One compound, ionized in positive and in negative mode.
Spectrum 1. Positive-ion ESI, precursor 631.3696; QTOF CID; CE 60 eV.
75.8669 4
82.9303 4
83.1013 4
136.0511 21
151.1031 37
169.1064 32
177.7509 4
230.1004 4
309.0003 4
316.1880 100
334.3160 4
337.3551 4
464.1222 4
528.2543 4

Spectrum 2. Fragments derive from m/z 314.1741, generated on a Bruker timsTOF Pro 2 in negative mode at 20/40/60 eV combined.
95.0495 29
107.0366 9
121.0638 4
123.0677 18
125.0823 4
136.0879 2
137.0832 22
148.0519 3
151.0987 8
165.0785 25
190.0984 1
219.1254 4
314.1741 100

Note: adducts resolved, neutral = 315.1812 from 631.3696 as [2M+H]+; 315.1814 from 314.1741 as [M-H]-.
formula: C15H21N7O
fragments: from the [M-H]- precursor, 165.0785 C7H9N4O-; 151.0987 C7H11N4-; 137.0832 C6H9N4-; 123.0677 C5H7N4-; 107.0366 C4H3N4-
smiles: Cc1nnc2n1CC(C(=O)Nc1ccc(N(C)C)nc1)N(C)C2
